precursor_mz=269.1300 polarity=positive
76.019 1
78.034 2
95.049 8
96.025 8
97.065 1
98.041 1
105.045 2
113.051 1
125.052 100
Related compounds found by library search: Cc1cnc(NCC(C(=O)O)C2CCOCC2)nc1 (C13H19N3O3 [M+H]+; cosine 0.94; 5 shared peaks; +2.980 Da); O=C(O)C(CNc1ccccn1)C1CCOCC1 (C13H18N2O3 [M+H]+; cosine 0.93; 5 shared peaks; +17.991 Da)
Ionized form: [M+H]+
Exact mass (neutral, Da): 268.1223
Candidate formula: C13H17FN2O3
What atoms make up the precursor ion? C13H18FN2O3+
Identify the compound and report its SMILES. O=C(O)C(CNc1ncccc1F)C1CCOCC1
Which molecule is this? 3-[(3-fluoropyridin-2-yl)amino]-2-(oxan-4-yl)propanoic acid
Which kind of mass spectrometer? Bruker timsTOF Pro 2
Collision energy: 40 eV
Collision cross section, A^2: 157.9
